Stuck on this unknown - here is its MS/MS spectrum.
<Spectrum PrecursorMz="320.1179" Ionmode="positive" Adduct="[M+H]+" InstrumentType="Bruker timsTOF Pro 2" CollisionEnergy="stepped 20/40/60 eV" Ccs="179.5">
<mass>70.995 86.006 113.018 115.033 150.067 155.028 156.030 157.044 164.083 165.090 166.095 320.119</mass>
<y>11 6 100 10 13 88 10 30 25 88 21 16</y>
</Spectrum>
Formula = C14H17N5O2S
Rdbe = 9
Smiles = CC(=O)Nc1nc(CN2CCc3nn(C)c(=O)cc3C2)cs1
